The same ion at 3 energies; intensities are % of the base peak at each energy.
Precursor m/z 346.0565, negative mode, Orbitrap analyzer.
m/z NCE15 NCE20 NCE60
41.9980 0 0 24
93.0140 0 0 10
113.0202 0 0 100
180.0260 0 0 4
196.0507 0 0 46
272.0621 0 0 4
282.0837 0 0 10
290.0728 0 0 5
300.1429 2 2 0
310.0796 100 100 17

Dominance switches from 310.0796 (C17H10F2N3O-) to 113.0202 (C6H3F2-) across the collision energy range.
What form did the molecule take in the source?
[M+Cl]-
Assign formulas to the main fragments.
310.0796 C17H10F2N3O-; 196.0507 C11H6N3O-; 113.0202 C6H3F2-; 93.0140 C6H2F-; 41.9980 CNO-
Based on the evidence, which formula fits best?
C17H11F2N3O
Connectivity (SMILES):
O=C(Nc1cnc(-c2ccccc2)nc1)c1ccc(F)c(F)c1
